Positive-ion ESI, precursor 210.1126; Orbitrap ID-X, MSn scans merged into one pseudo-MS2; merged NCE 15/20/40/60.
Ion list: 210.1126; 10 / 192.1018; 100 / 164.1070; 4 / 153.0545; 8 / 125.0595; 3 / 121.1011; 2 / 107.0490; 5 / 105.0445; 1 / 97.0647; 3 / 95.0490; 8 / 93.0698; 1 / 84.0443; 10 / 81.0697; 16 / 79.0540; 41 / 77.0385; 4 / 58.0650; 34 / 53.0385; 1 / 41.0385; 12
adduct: [M+H]+
formula: C11H15NO3
smiles: O=C(O)C1CC=CCC1C(=O)NC1CC1
